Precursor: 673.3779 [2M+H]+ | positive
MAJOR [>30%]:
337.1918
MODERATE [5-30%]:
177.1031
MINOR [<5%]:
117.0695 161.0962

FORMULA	C21H24N2O2
PRECURSOR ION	C42H49N4O4+
FRAGMENTS	337.1918 C21H25N2O2+; 177.1031 C10H13N2O+
SMILES	O=C(NCC1Cc2ccccc21)NC1CCOC(c2ccccc2)C1
INSTRUMENT	Bruker timsTOF Pro 2
COLLISION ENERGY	20 eV
CCS	264.9
